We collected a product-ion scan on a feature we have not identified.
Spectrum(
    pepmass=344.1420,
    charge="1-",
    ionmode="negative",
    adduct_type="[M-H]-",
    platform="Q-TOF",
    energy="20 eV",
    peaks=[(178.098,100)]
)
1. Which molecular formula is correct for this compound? C18H20FN3O3
2. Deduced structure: O=C(NCC(C(=O)O)c1ccc(F)cc1)c1ccnn1C1CCCC1
